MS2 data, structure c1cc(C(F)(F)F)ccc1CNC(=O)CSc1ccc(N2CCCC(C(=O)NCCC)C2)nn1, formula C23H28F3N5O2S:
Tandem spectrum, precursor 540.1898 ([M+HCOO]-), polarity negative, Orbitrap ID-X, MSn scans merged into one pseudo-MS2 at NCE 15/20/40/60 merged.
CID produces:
over 30%: 44.9976 126.0124 138.0124 140.1073 279.1269 494.1818
5 to 30%: 41.9982 56.9801 72.9747 140.0280 152.0279 169.1336 220.0539 226.0132 231.0082 293.1423 307.0804 319.1216 460.1945 474.1757
